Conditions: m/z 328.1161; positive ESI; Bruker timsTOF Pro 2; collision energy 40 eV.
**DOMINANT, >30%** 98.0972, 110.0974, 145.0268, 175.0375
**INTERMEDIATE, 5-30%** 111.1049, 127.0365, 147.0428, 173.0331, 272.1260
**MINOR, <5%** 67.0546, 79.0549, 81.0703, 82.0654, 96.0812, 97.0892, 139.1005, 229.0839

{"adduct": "[M+H-NH3]+", "neutral_mass": "344.1348", "formula": "C16H19F3N2O3", "groups": "amide; benzene ring; trifluoromethyl", "smiles": "c1ccc(C(F)(F)F)cc1OCC(=O)N(C)C1(C(N)=O)CCCC1", "name": "1-{N-methyl-2-[3-(trifluoromethyl)phenoxy]acetamido}cyclopentane-1-carboxamide"}
